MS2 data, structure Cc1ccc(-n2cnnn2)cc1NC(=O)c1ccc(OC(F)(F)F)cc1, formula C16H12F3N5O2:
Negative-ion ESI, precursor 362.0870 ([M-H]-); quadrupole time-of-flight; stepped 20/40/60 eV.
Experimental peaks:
362.0865	74	C16H11F3N5O2-
334.0814	100
319.0619	2
316.0695	3
307.0697	5
248.0827	3
172.0518	90
158.0360	16
145.0643	6
144.0566	5	C8H6N3-
129.0452	3
84.9906	32	CF3O-
Collision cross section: 180.5
